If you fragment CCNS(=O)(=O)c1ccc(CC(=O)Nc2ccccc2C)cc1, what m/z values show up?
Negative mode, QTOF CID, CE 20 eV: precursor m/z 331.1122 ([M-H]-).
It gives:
+++ above 30% of base peak:
198.059 [C9H12NO2S-]	331.113 [C17H19N2O3S-]
++ 5-30%:
107.005 [C2H5NO2S-]	154.009 [C7H6O2S-]	224.039 [C10H10NO3S-]
